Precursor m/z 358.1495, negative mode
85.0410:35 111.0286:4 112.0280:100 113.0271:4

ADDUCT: [M-H]-
FORMULA: C15H20F3N5O2
PRECURSOR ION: C15H19F3N5O2-
SMILES: Cc1noc(C(C)NC(=O)C(C)c2c(C)nn(CC(F)(F)F)c2C)n1
INSTRUMENT: Bruker timsTOF Pro 2
COLLISION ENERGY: 40 eV
CCS: 185.1
